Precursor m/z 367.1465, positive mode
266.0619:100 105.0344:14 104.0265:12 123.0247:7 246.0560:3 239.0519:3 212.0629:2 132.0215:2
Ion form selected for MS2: [M+H]+. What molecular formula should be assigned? C21H19FN2O3. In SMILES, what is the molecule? O=C(NC1CCOCC1)c1ccccc1-c1ncc(-c2ccccc2F)o1. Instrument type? Bruker timsTOF Pro 2. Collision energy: 40 eV. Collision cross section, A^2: 191.2.
